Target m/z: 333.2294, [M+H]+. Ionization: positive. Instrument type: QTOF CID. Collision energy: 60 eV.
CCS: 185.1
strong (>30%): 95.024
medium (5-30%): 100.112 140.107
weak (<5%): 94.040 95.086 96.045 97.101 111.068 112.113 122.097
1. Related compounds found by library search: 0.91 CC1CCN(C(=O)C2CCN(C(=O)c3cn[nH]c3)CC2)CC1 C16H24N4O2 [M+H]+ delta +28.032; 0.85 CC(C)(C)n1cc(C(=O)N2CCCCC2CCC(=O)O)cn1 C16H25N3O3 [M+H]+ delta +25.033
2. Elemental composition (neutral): C18H28N4O2
3. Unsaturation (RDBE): 7
4. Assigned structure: CCC1(CC)CNC(=O)C1NC(=O)c1ccn(C2CCCCC2)n1
